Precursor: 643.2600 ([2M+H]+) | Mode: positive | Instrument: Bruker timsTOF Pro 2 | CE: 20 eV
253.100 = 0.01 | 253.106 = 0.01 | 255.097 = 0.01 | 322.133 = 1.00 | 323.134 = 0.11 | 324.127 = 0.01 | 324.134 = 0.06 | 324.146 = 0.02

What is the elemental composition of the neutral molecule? C14H19N5O2S
Output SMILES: CS(=O)(=O)c1ccc(N2CCCC(n3ccnn3)CC2)nc1
